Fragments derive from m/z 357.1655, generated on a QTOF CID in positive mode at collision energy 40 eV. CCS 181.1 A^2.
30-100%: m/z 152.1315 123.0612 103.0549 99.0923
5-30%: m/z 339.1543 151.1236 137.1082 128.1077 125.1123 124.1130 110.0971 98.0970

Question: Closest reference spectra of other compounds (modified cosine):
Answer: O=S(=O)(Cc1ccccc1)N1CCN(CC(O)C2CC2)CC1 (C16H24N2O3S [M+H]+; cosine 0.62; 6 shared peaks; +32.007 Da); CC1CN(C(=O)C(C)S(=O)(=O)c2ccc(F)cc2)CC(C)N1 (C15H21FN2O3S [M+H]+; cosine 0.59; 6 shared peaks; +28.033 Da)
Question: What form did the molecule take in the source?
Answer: [M+H]+
Question: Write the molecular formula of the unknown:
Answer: C17H25FN2O3S
Question: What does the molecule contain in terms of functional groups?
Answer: alcohol, tertiary amine, sulfonamide, benzene ring, piperazine, aryl fluoride
Question: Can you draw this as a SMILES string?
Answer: C1(O)CCCC1N1CCN(S(=O)(=O)CCc2ccc(F)cc2)CC1
